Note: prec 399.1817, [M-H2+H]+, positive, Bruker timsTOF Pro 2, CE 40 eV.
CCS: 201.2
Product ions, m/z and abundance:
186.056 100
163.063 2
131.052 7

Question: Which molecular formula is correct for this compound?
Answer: C24H24N4O2
Question: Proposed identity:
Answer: 4-[4-(isoquinolin-4-yl)piperazine-1-carbonyl]-2-methyl-1,2,3,4-tetrahydroisoquinolin-1-one
Question: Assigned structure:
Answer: O=C1c2ccccc2C(C(=O)N2CCN(c3cncc4ccccc34)CC2)CN1C
